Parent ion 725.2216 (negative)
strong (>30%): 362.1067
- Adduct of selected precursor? [2M-H]-
- What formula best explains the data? C18H21NO5S
- Give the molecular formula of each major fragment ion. 362.1067 C18H20NO5S-
- MS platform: Bruker timsTOF Pro 2
- Collision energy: 20 eV
- Collision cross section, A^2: 253.8
